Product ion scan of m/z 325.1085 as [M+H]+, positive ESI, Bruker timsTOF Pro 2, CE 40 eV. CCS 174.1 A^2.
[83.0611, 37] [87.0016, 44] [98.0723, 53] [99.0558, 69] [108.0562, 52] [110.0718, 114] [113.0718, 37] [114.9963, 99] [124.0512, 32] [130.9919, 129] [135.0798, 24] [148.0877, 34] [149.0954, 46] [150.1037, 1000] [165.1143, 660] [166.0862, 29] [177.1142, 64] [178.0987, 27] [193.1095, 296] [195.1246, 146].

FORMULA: C12H16N6O3S
FRAGMENTS: 195.1246 C9H15N4O+; 193.1095 C9H13N4O+; 165.1143 C8H13N4+; 150.1037 C8H12N3+; 130.9919 C3H3N2O2S+
RDBE: 8
SMILES: Cn1nccc1N1CCCC(NS(=O)(=O)c2c[nH]cn2)C1=O
